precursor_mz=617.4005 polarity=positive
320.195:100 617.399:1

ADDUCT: [2M+Na]+
FORMULA: C15H27N3O3
INSTRUMENT: Bruker timsTOF Pro 2
COLLISION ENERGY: 20 eV
CCS: 257.3
